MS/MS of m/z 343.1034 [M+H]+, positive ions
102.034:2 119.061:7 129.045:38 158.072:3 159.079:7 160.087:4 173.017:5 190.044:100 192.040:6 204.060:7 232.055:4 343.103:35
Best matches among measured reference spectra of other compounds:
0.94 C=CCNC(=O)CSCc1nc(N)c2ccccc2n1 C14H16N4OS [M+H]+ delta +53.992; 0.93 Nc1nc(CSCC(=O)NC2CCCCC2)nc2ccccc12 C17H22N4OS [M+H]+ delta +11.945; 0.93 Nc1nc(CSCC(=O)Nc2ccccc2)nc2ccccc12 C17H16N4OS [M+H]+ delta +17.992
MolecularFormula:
C17H15FN4OS
Contained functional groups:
amide, thioether, benzene ring, pyrimidine, aryl fluoride
Translate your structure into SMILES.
c1c(F)cccc1NC(=O)CSCc1nc(N)c2ccccc2n1
MS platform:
Bruker timsTOF Pro 2
Which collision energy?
20/40/60 eV combined
CCS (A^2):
179.1
